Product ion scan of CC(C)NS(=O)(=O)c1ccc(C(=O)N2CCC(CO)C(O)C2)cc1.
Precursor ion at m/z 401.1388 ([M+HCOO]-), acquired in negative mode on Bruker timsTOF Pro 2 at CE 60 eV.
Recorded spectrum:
# large (>30%)
122.0282; 148.0409; 198.0588
# medium (5-30%)
110.0614; 118.0675; 120.0468; 134.0979; 139.9945; 186.0933; 201.1044; 243.1526; 255.0803
CCS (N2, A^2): 187.3
